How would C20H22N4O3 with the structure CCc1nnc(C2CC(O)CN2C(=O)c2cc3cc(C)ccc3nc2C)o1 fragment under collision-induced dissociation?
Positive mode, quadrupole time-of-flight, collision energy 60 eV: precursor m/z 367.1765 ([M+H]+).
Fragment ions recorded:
156.0816:999 129.0707:288 141.0579:132 128.0626:110 115.0554:102 154.0659:98 116.0501:98 197.1082:82 184.0762:73 127.0550:63 183.0920:43 225.1029:42 182.0843:32 181.0781:31 140.0500:29 158.0969:20
Collision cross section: 189.5
